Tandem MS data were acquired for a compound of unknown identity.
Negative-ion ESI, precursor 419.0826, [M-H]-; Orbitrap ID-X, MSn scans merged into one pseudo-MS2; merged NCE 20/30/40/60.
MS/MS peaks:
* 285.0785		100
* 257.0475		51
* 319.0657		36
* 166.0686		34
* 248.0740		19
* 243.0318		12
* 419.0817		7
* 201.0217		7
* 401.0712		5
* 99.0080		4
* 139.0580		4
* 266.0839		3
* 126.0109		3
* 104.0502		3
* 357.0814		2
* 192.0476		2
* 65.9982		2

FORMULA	C20H21ClN2O4S
SMILES	CC1CCc2c(sc(NC(=O)CCC(=O)O)c2C(=O)Nc2ccc(Cl)cc2)C1
